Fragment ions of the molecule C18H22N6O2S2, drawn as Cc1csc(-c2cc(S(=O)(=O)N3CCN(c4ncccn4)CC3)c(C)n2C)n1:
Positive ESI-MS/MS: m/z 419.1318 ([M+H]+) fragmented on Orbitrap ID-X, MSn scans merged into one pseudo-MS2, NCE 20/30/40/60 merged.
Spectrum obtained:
strong (>30%): 163.0979 [C8H11N4+] 191.0637 [C10H11N2S+] 192.0716 [C10H12N2S+] 207.0587 [C10H11N2OS+]
medium (5-30%): 44.9794 56.0494 [C3H6N+] 70.9949 73.0105 96.0554 [C4H6N3+] 119.0603 [C7H7N2+] 124.0215 136.0869 [C7H10N3+] 138.0372 150.0371 177.0481 [C9H9N2S+] 179.0638 [C9H11N2S+] 255.0255 [C10H11N2O2S2+] 355.1701 419.1324 [C18H23N6O2S2+]
weak (<5%): 108.0556 [C5H6N3+]
